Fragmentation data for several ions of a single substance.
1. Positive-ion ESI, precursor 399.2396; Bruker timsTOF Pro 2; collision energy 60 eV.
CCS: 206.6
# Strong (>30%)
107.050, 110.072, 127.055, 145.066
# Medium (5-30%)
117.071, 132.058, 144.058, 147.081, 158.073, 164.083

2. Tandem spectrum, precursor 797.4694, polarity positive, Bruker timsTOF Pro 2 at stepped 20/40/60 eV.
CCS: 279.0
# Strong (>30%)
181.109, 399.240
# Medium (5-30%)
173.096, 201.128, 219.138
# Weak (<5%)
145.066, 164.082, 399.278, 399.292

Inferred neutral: 398.2323 from 399.2396 as [M+H]+, 398.2311 from 797.4694 as [2M+H]+
FORMULA	C22H30N4O3
FRAGMENTS	from the [2M+H]+ precursor, 399.240 C22H31N4O3+, 219.138 C14H19O2+, 201.128 C14H17O+, 181.109 C8H13N4O+, 173.096 C12H13O+
SMILES	C1CC(CNC2CCN(c3cnn(C)c3)C2=O)(c2ccc(OCC)cc2)CCO1
